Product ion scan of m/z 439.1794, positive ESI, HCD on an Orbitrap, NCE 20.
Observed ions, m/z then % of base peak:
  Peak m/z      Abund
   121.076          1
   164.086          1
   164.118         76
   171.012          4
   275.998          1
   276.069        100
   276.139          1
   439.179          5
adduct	[M+H]+
formula	C23H26N4O3S
smiles	COc1ccc(S(=O)(=O)Nc2ccc(CN3CCN(c4ccccn4)CC3)cc2)cc1
